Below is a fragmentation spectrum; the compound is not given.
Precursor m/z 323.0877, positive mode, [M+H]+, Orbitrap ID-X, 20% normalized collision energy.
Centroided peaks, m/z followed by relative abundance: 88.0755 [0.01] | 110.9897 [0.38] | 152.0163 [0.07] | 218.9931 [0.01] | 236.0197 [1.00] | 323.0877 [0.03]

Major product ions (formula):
236.0197 C11H10NOS2+; 152.0163 C7H6NOS+; 110.9897 C5H3OS+
Determine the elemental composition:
C15H18N2O2S2
Candidate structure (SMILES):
O=C(NCC(c1cccs1)N1CCOCC1)c1cccs1
